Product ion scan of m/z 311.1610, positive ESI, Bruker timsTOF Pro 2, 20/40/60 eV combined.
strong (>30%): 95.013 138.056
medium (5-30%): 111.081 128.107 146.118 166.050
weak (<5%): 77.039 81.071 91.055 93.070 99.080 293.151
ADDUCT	[M+H]+
NEUTRAL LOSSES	H2O (water) to 293.151
FORMULA	C15H22N2O5
NAME	2-({2-[(furan-2-yl)formamido]propanamido}methyl)-4-methylpentanoic acid
SMILES	c1(C(=O)NC(C)C(=O)NCC(CC(C)C)C(=O)O)ccco1
